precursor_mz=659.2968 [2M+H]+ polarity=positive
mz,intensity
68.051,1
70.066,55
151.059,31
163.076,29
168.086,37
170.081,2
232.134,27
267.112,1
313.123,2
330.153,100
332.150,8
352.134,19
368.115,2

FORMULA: C19H23NO2S
SMILES: c1cc(CCCC(=O)N2CCCC2c2ccc(C)s2)ccc1O
INSTRUMENT: Bruker timsTOF Pro 2
COLLISION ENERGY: 40 eV
CCS: 251.6
